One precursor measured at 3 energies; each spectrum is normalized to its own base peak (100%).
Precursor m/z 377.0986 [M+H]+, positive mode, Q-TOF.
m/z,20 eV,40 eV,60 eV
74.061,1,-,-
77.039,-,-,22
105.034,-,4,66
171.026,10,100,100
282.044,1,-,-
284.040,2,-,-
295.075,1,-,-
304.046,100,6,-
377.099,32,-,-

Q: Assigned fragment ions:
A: 304.046 C12H12F2NO4S+; 105.034 C7H5O+
Q: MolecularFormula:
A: C15H18F2N2O5S
Q: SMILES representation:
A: CNC(=O)CC1CS(=O)(=O)CCN1Cc1cccc2c1OC(F)(F)O2
Q: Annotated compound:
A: 2-{4-[(2,2-difluoro-1,3-dioxaindan-4-yl)methyl]-1,1-dioxo-1lambda6-thiomorpholin-3-yl}-N-methylacetamide
